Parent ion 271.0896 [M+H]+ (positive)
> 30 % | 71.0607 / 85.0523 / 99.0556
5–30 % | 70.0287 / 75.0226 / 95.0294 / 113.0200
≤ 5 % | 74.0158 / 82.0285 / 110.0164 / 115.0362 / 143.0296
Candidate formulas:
C14H16ClFO2 (+0.1 ppm), C12H12F2N2O3 (+2.7 ppm), C10H14F4N2S (+3.5 ppm), C17H15ClO (+4.4 ppm), C6H13F2N6O2P (+6.5 ppm); 28 CHNOPSFCl formulas within 10 ppm
MolecularFormula:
C12H12F2N2O3
Predicted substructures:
amide, lactam, benzene ring, piperazine, aryl fluoride
Report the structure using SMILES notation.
O=C1CN(C(=O)COc2ccc(F)cc2F)CCN1
Structure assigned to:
4-[2-(2,4-difluorophenoxy)acetyl]piperazin-2-one
Which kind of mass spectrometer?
Bruker timsTOF Pro 2
CE:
60 eV
Collision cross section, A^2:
159.9
